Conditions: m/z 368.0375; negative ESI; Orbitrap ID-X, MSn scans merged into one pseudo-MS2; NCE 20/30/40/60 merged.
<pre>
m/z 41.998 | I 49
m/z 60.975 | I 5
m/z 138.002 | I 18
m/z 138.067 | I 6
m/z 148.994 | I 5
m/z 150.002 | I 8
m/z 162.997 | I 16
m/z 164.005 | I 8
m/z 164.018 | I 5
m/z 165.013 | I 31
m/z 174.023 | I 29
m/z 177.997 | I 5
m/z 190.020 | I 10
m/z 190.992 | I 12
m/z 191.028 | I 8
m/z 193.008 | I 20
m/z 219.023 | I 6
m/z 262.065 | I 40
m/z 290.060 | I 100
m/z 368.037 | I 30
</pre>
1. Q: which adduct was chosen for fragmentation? [M-H]-
2. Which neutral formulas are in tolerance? C14H15N3O5S2 (-1.5 ppm), C11H13F2N3O7S (+1.5 ppm), C13H10F2N5O4P (+2.5 ppm), C22H8FNO4 (+2.8 ppm); 72 CHNOPSFCl formulas within 5 ppm
3. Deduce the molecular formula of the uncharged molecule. C14H15N3O5S2
4. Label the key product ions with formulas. 290.060 C13H12N3O3S-, 262.065 C12H12N3O2S-, 41.998 CNO-
5. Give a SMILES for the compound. CS(=O)(=O)N1CCCC1C(=O)Nc1nc2cc3c(cc2s1)OCO3
